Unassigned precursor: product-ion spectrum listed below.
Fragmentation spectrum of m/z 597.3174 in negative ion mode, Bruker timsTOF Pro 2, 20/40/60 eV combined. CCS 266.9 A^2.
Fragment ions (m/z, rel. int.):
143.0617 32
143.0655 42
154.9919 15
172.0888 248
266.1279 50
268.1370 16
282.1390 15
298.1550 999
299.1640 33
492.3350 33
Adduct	[2M-H]-
Precursor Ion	C34H41N6O4-
Formula	C17H21N3O2
Smiles	COC1(CC(=O)N2CC(c3nc4ccccc4[nH]3)C2)CCC1
